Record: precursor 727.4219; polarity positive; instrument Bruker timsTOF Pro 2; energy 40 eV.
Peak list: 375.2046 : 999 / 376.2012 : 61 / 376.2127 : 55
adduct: [2M+Na]+
formula: C22H28N2O2
